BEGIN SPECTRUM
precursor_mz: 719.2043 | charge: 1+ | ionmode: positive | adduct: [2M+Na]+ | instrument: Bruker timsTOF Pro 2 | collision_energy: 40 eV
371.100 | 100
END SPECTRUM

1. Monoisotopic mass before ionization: 348.1086
2. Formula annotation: C18H15F3N2O2
